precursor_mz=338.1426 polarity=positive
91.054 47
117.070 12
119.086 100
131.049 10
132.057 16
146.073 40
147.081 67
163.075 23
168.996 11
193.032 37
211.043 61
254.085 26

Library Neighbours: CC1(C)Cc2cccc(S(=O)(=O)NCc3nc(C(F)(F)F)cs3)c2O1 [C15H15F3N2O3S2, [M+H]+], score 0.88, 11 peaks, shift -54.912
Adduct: [M+H]+
Formula: C17H23NO4S
Precursor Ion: C17H24NO4S+
Smiles: CC1(C)Cc2cccc(S(=O)(=O)N3CCOCC34CCC4)c2O1
Name: 5-[(2,2-dimethyl-2,3-dihydro-1-benzofuran-7-yl)sulfonyl]-8-oxa-5-azaspiro[3.5]nonane
Instrument: Bruker timsTOF Pro 2
Collision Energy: 40 eV
Ccs: 169.3
